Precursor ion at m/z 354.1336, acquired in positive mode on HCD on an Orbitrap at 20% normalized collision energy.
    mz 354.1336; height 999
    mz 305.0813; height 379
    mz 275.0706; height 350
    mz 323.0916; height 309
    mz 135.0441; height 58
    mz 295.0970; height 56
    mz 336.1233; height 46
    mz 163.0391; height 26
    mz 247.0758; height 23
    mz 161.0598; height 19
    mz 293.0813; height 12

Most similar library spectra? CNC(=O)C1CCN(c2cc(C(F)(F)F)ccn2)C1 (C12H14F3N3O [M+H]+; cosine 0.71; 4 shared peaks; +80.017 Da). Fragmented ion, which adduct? [M+H]+. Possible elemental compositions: C20H19NO5 (0.0 ppm), C12H21ClFN5O4 (-0.8 ppm), C15H20ClN5O3 (+2.4 ppm), C15H22F3NO3S (-2.6 ppm), C11H18F3N7OS (+5.0 ppm); 38 CHNOPSFCl formulas within 5 ppm. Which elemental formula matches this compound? C20H19NO5. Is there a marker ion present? 135.0441 = methylenedioxybenzyl or methoxybenzoyl. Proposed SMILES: CN1Cc2c(ccc3c2OCO3)C2C(O)Cc3cc4c(cc3C21)OCO4. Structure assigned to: Chelidonine.
